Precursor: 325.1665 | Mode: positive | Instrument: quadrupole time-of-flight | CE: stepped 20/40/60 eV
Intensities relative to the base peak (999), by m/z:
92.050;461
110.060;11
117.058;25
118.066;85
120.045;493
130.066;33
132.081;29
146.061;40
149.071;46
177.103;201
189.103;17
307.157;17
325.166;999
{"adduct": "[M+H]+", "formula": "C18H20N4O2", "smiles": "Cc1cncc(C(=O)NCC2CC(=O)N(C)C2c2cccnc2)c1"}
